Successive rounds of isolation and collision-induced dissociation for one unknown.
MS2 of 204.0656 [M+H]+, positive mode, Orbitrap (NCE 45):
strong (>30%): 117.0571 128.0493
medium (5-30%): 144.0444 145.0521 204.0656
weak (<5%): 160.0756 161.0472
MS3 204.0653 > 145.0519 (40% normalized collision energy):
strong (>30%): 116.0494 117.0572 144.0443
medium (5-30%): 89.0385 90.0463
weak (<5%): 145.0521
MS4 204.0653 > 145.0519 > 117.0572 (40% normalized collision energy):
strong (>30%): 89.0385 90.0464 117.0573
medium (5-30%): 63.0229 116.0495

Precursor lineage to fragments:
C11H10NO3+ -(C2H3O2)-> C9H7NO+ -(CO)-> C8H7N+
1. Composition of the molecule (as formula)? C11H9NO3
2. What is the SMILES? COc1cnc2ccccc2c1C(=O)O
